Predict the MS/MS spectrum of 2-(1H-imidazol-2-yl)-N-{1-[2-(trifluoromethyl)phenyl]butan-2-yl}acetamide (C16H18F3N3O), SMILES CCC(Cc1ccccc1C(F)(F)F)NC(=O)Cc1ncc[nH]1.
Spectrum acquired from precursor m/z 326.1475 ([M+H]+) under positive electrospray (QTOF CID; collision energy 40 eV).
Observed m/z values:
strong (>30%): 159.0423 [C8H6F3+] 81.0458
medium (5-30%): 178.1038 161.0773 131.0863 126.0670 [C5H8N3O+] 109.0420 108.0565
weak (<5%): 158.0974 146.0534 137.0408
Ion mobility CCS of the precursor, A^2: 170.6
